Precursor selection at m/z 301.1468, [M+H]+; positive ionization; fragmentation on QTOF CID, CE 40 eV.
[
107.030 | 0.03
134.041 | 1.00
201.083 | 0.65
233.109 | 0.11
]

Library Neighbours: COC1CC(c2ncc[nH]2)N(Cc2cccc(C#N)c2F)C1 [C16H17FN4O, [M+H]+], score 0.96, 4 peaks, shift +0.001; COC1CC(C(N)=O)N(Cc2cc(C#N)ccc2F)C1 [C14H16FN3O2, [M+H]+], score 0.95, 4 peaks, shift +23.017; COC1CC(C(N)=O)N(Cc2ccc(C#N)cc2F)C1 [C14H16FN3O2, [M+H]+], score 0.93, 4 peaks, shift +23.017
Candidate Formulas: C16H17FN4O (+2.9 ppm), C11H17F5N4 (+7.3 ppm), C9H14F2N10 (+8.1 ppm); 32 CHNOPSFCl formulas within 10 ppm
Formula: C16H17FN4O
Fragments: 233.109 C13H14FN2O+, 201.083 C12H10FN2+, 134.041 C8H5FN+
Smiles: COC1CC(c2ncc[nH]2)N(Cc2cc(C#N)ccc2F)C1
